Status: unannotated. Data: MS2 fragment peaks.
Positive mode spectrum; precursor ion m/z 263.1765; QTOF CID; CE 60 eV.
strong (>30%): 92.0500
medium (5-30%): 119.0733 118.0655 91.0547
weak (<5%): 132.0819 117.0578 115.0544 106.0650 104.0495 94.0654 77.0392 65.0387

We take [M+H]+, so the intact neutral weighs 263.1765 - 1.0073 = 262.1692 Da.
Within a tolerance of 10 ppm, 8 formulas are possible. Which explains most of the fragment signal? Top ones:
C12H23FN2O3 -0.2 ppm, 1%
C8H22N8S +1.6 ppm, 2%
C15H22N2O2 +4.2 ppm, 100%
C10H20F2N6 -9.6 ppm, 18%
Taking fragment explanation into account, C15H22N2O2 ranks highest (+4.2 ppm; RDBE 6).
Subformula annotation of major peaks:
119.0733 C8H9N+, loss of C7H14NO2
118.0655 C8H8N+, loss of C7H15NO2
117.0578 C8H7N+, loss of C7H16NO2
92.0500 C6H6N+, loss of C9H17NO2
77.0392 C6H5+, loss of C9H18N2O2; phenyl
Structure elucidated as CC(C)Nc1cccc(C(=O)N(CCO)C2CC2)c1; its formula is C15H22N2O2.
